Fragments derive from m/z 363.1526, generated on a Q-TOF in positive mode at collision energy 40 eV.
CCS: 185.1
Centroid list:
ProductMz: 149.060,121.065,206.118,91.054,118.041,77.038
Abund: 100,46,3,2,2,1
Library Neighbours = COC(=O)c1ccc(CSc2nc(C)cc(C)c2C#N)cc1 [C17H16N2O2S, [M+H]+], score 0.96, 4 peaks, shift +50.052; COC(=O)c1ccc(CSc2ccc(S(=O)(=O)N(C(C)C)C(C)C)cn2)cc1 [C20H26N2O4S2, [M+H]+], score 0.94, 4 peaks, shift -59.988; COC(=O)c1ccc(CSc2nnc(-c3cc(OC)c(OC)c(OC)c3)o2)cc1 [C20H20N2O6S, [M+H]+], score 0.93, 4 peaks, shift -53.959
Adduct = [M+H]+
Formula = C19H20F2N2O3
Precursor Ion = C19H21F2N2O3+
Smiles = CCN(CC(=O)Nc1c(F)cccc1F)Cc1ccc(C(=O)OC)cc1
